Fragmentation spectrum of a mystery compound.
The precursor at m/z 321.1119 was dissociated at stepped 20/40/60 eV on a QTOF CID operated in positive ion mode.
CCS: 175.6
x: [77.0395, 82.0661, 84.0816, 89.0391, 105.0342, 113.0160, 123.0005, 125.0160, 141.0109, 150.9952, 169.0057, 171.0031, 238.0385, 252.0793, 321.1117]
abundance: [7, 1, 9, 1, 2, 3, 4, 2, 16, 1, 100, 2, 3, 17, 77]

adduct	[M+H]+
neutral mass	320.1040
precursor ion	C15H18ClN4O2+
diagnostic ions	125.0160 = chlorobenzyl; 84.0816 = tetrahydropyridinium (piperidine type); 77.0395 = phenyl
formula	C15H17ClN4O2
smiles	O=C(O)c1ccc(Cl)c(CN2CCCC(n3cncn3)C2)c1
name	4-chloro-3-{[3-(1H-1,2,4-triazol-1-yl)piperidin-1-yl]methyl}benzoic acid
